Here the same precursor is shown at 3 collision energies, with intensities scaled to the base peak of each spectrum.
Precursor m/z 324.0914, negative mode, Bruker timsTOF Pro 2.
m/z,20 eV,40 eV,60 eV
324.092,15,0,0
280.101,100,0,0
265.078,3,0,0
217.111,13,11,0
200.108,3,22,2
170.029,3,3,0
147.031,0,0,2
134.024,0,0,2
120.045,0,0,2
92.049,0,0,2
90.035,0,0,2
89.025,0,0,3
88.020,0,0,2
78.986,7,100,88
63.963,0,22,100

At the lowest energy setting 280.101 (C14H18NO3S-) is the base peak; at the highest, 63.963 (O2S-) is.
Q: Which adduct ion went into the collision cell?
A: [M-H]-
Q: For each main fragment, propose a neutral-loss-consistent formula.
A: 280.101 C14H18NO3S-; 217.111 C13H15NO2-; 200.108 C13H14NO-; 78.986 CH3O2S-; 63.963 O2S-
Q: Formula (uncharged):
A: C15H19NO5S
Q: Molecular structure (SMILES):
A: CC(CC(=O)Nc1cc(C(=O)O)cc(S(C)(=O)=O)c1)C1CC1
